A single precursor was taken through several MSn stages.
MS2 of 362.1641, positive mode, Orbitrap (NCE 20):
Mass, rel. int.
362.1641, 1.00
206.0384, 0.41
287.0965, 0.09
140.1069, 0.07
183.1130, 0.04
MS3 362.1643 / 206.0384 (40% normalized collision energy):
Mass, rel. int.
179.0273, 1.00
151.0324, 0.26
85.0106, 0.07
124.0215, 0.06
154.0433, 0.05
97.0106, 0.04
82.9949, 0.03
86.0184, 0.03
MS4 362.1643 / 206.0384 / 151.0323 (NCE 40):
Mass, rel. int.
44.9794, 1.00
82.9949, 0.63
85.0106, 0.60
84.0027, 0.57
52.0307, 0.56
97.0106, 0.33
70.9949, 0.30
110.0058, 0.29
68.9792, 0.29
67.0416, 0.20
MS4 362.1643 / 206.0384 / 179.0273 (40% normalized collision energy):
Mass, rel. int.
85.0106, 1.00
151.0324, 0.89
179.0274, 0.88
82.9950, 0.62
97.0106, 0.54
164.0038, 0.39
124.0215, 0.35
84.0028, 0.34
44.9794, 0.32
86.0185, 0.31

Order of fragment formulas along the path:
C17H24N5O2S+, minus C8H16N2O gives C9H8N3OS+, minus C2HNO gives C7H7N2S+
C17H24N5O2S+, minus C8H16N2O gives C9H8N3OS+, minus CHN gives C8H7N2OS+
Precursor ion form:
[M+H]+
Proposed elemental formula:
C17H23N5O2S
Proposed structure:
CCc1csc(-n2cc(C(=O)N3CCC4OCCN(C)C4C3)cn2)n1
